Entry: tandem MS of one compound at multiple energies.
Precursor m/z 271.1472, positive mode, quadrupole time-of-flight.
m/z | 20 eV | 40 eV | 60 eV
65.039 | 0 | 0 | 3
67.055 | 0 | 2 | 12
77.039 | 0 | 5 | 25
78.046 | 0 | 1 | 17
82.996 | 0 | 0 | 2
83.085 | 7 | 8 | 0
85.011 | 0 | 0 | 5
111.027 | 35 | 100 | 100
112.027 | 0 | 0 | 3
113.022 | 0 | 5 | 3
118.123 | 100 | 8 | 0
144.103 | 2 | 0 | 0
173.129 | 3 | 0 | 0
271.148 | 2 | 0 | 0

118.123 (C6H16NO+) dominates at low energy and 111.027 (C6H7S+) at high energy.
- Ion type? [M+H]+
- what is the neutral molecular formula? C13H22N2O2S
- Best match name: 3-(1-hydroxy-4-methylpentan-2-yl)-1-[(3-methylthiophen-2-yl)methyl]urea
- Give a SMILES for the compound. Cc1ccsc1CNC(=O)NC(CO)CC(C)C
